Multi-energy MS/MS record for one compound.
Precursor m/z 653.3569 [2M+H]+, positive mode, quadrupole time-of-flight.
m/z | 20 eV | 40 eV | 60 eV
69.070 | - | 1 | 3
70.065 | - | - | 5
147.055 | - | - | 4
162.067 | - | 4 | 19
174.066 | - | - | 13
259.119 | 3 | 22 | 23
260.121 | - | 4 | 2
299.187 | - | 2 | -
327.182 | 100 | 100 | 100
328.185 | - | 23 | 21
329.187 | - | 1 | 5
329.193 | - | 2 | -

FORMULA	C18H22N4O2
SMILES	CC(C1CC1)N(C(=O)COc1cccc(-n2cncn2)c1)C1CC1
NAME	N-cyclopropyl-N-(1-cyclopropylethyl)-2-[3-(1H-1,2,4-triazol-1-yl)phenoxy]acetamide
